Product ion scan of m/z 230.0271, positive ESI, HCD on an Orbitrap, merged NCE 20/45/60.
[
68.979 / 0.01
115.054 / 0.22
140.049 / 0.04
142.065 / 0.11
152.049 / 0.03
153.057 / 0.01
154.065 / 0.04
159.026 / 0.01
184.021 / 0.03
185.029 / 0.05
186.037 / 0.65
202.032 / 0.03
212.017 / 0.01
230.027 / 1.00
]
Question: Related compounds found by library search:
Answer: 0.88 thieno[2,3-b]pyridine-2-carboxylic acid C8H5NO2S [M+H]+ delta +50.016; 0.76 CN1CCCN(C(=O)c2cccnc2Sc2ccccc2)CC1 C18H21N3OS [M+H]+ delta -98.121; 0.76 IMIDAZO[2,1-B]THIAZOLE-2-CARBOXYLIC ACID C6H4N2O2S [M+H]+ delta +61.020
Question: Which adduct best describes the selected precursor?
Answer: [M+H]+
Question: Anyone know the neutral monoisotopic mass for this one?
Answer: 229.0197
Question: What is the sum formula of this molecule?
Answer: C12H7NO2S
Question: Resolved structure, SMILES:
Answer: O=C(O)c1cc2cc3ccccc3nc2s1
